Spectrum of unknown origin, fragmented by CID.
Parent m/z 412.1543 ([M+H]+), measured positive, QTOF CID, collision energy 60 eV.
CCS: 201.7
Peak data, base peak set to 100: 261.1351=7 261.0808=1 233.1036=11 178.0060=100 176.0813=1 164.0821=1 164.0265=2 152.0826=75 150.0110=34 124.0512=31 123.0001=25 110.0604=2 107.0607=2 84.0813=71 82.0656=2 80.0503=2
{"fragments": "178.0060 C9H5ClNO+, 152.0826 C7H10N3O+, 150.0110 C8H5ClN+, 124.0512 C5H6N3O+, 84.0813 C5H10N+", "diagnostic_ions": "84.0813 = tetrahydropyridinium (piperidine type)", "formula": "C21H22ClN5O2", "name": "5-(azetidin-1-yl)-2-[1-(6-chloro-1H-indole-2-carbonyl)piperidin-3-yl]-2,3-dihydropyridazin-3-one", "smiles": "O=C(c1cc2ccc(Cl)cc2[nH]1)N1CCCC(n2ncc(N3CCC3)cc2=O)C1"}
